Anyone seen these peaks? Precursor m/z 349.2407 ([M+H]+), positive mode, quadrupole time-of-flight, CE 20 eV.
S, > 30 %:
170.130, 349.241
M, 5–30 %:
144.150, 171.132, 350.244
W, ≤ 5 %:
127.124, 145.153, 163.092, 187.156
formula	C19H29FN4O
smiles	CN1CCN(C)CC1CNC(=O)NC(c1ccc(F)cc1)C1CCC1
